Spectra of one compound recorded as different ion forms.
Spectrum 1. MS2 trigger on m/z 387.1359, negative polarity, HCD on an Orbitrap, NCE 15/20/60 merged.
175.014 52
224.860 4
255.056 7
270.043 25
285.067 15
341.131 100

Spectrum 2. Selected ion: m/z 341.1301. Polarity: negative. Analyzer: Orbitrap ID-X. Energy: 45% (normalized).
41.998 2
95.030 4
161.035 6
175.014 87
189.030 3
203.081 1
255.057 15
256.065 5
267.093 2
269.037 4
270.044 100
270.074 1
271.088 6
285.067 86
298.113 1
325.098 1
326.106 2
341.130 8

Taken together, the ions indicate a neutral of 342.1377 from 387.1359 as [M+HCOO]-; 342.1374 from 341.1301 as [M-H]-.
What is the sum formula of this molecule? C19H19FN2O3
Determine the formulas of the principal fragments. from the [M+HCOO]- precursor, 341.131 C19H18FN2O3-
Compound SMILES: CN1C(=O)C(C)(C)COc2cc(NC(=O)c3cccc(F)c3)ccc21
